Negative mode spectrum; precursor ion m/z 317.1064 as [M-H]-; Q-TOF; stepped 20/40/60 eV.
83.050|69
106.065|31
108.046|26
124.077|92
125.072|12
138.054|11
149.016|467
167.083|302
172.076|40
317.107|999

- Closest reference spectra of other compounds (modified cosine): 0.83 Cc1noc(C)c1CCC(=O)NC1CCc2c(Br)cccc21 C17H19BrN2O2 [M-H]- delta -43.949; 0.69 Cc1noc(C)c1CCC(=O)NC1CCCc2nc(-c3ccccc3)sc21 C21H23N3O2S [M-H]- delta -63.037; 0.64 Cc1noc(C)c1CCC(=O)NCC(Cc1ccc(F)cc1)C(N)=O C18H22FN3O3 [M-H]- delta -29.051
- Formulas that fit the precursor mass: C17H19ClN2O2 (+0.5 ppm), C7H20ClFN8OS (-5.2 ppm), C14H19FO7 (+6.9 ppm), C12H16F6N2O (-9.4 ppm); 60 CHNOPSFCl formulas within 10 ppm
- What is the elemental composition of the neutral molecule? C17H19ClN2O2
- Fragment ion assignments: 172.076 C11H10NO-; 167.083 C8H11N2O2-; 149.016 C9H6Cl-; 124.077 C7H10NO-; 106.065 C7H8N-; 83.050 C5H7O-
- SMILES: Cc1noc(C)c1CCC(=O)NC1CCc2c(Cl)cccc21
